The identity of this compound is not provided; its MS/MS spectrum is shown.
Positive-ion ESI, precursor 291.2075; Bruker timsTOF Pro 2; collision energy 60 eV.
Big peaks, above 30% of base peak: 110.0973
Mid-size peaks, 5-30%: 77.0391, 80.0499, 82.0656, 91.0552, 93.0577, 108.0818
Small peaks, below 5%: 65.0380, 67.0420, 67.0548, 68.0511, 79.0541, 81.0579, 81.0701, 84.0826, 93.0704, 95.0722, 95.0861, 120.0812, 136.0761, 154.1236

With [M+H]+ as the ion type, we get M = 291.2075 - 1.0073 = 290.2002.
Candidate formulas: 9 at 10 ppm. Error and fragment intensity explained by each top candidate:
C10H26N8S +0.4 ppm, 89%
C17H26N2O2 +2.7 ppm, 100%
C12H27ClN6 +5.7 ppm, 75%
C10H23FN8O +8.1 ppm, 89%
C12H24F2N6 -9.7 ppm, 89%
Best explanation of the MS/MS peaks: C17H26N2O2 (+2.7 ppm, RDBE 6).
Breaking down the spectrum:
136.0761 C8H10NO+, loss of C9H17NO
110.0973 C7H12N+, loss of C10H15NO2
108.0818 C7H10N+, loss of C10H17NO2
93.0577 C6H7N+, loss of C11H20NO2
91.0552 C7H7+, loss of C10H20N2O2; benzyl/tropylium
82.0656 C5H8N+, loss of C12H19NO2
81.0701 C6H9+, loss of C11H18N2O2
80.0499 C5H6N+, loss of C12H21NO2
77.0391 C6H5+, loss of C11H22N2O2; phenyl
These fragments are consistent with N-(5-ethyl-2-hydroxyphenyl)-3-(piperidin-3-yl)butanamide, C17H26N2O2 (CCc1ccc(O)c(NC(=O)CC(C)C2CCCNC2)c1).
